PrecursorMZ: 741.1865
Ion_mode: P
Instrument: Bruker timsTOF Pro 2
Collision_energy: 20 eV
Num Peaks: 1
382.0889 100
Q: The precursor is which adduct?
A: [2M+Na]+
Q: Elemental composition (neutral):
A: C19H18FNO3S
